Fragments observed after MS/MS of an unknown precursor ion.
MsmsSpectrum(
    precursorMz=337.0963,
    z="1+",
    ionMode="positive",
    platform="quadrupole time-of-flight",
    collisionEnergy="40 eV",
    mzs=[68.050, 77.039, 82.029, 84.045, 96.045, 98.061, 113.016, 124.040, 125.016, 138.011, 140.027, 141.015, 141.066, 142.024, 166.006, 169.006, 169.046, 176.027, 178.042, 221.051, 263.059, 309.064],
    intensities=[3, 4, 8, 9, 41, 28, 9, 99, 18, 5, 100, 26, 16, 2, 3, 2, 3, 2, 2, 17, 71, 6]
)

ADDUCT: [M+H]+
NEUTRAL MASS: 336.0877
PRECURSOR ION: C16H18ClN2O4+
FORMULA: C16H17ClN2O4
RDBE: 9
SMILES: CCOC(=O)C(NC(=O)c1oc(C)nc1C)c1ccc(Cl)cc1
